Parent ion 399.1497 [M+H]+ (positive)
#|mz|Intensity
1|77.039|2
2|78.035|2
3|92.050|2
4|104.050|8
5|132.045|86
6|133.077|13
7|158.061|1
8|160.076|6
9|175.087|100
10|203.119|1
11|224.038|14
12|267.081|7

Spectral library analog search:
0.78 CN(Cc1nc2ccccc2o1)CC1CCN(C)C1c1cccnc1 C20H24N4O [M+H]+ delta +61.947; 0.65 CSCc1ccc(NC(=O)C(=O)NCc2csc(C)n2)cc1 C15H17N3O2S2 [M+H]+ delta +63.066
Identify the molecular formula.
C20H22N4O3S
Any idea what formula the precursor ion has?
C20H23N4O3S+
Structural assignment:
Cc1nc2ccccc2n1CCNC(=O)c1ccc(N2CCCS2(=O)=O)cc1
Which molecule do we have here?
4-(1,1-dioxo-1lambda6,2-thiazolidin-2-yl)-N-[2-(2-methyl-1H-1,3-benzodiazol-1-yl)ethyl]benzamide
Which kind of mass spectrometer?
Bruker timsTOF Pro 2
Which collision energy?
60 eV
CCS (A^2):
181.8
